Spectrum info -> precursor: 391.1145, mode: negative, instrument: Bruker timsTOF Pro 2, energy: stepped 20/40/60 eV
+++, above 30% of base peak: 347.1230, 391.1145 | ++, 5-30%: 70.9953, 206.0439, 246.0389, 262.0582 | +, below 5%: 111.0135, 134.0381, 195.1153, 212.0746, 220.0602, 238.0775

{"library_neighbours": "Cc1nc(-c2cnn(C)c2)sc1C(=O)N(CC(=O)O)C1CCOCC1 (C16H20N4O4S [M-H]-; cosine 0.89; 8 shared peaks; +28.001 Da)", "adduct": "[M-H]-", "neutral_mass": "392.1206", "formula": "C19H21FN2O4S", "neutral_losses": "CO2 (carbon dioxide) to 347.1230", "smiles": "Cc1nc(Cc2ccc(F)cc2)sc1C(=O)N(CC(=O)O)C1CCOCC1"}
